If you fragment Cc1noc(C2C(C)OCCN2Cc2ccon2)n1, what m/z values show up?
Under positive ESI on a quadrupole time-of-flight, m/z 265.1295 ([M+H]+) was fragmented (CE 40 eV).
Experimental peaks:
219.0882:38[C10H11N4O2+] 204.0645:49 191.0924:85[C9H11N4O+] 176.0457:86[C8H6N3O2+] 164.0820:99[C8H10N3O+] 162.0662:52[C8H8N3O+] 149.0589:44 134.0718:100[C7H8N3+]
CCS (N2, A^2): 158.7
